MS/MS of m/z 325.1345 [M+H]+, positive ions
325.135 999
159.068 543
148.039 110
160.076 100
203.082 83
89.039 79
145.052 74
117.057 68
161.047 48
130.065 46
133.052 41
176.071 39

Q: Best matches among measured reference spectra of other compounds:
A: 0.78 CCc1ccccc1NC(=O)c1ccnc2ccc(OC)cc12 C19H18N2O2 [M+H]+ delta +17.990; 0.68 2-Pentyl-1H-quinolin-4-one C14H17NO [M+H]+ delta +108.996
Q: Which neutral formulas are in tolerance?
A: C19H17FN2O2 (-0.6 ppm), C11H21FN4O4S (+1.4 ppm), C10H20N4O8 (-2.7 ppm), C14H26ClO4P (+4.6 ppm); 28 CHNOPSFCl formulas within 5 ppm
Q: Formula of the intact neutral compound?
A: C19H17FN2O2
Q: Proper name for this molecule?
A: N-[2-(4-fluorophenyl)ethyl]-6-methoxyquinoline-4-carboxamide
Q: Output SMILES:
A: C(=O)(NCCc1ccc(F)cc1)c1ccnc2ccc(OC)cc12
Q: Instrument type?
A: Orbitrap ID-X, MSn scans merged into one pseudo-MS2
Q: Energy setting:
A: stepped or merged NCE 15/20/40/60
